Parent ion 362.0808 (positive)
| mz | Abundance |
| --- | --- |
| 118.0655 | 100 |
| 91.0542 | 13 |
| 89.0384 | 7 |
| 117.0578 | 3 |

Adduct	[M+H]+
Neutral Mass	361.0732
Candidate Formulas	C16H15N3O5S (+0.8 ppm), C11H22Cl2N3O4P (+2.8 ppm), C12H22F2NO3PS2 (-3.2 ppm), C12H15N3O10 (-6.1 ppm); 118 CHNOPSFCl formulas within 10 ppm
Formula	C16H15N3O5S
Fragments	118.0655 C8H8N+, 91.0542 C7H7+, 89.0384 C7H5+
Smiles	Cc1ccc(S(=O)(=O)N2c3ccccc3CC2C(N)=O)cc1[N+](=O)[O-]
Instrument	Bruker timsTOF Pro 2
Collision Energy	60 eV
Ccs	180.4
